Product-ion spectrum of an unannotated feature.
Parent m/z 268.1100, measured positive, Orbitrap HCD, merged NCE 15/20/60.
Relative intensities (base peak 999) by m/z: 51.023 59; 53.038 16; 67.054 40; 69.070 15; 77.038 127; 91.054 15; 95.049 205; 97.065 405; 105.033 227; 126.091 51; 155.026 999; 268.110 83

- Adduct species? [M+H]+
- Proposed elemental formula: C14H18ClNO2
- Report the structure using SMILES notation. O=C(NCc1ccc(OC)c(Cl)c1)C1CC1(C)C
